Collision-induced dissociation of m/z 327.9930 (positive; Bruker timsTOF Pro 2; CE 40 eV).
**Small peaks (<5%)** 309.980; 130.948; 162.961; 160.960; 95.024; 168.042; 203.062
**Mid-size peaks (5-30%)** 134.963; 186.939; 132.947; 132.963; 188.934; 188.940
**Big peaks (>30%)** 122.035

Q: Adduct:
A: [M+H]+
Q: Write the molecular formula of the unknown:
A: C11H10BrN3O4
Q: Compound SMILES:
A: Cc1cc(Br)oc1C(=O)Nc1ccn(CC(=O)O)n1
Q: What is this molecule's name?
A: 2-[3-(5-bromo-3-methylfuran-2-amido)-1H-pyrazol-1-yl]acetic acid
